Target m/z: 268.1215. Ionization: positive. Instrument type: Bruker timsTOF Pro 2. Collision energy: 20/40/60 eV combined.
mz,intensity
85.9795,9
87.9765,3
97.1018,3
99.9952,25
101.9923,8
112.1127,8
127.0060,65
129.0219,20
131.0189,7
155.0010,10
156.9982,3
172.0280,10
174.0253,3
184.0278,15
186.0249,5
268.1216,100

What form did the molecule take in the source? [M+H]+. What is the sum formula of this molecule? C13H18ClN3O. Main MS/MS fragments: 184.0278 C7H7ClN3O+, 172.0280 C6H7ClN3O+, 155.0010 C6H4ClN2O+, 129.0219 C5H6ClN2+, 127.0060 C5H4ClN2+, 112.1127 C7H14N+. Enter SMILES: Cc1ncc(Cl)c(C(=O)N2CCCCCCC2)n1. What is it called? 1-(5-chloro-2-methylpyrimidine-4-carbonyl)azocane.
